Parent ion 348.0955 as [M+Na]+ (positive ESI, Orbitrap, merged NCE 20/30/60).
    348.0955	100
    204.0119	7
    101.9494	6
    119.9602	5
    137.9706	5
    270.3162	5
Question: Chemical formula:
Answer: C17H15N3O4
